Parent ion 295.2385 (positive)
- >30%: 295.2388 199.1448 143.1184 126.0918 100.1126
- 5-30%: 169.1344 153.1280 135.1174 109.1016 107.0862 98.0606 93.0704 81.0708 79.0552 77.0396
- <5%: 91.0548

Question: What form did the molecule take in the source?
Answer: [M+H]+
Question: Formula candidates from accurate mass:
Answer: C10H30N8S (-0.6 ppm), C17H30N2O2 (+1.7 ppm), C14H31FN2O3 (-2.2 ppm), C12H31ClN6 (+4.6 ppm), C15H29F3N2 (+10.0 ppm); 6 CHNOPSFCl formulas within 10 ppm
Question: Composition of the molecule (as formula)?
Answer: C17H30N2O2
Question: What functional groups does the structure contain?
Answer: urea
Question: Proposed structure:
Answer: C1C(NC(=O)N(CC)CC(=C)C)CCOC12CCCCC2
Question: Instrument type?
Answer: Bruker timsTOF Pro 2
Question: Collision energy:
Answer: stepped 20/40/60 eV
Question: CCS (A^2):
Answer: 171.1
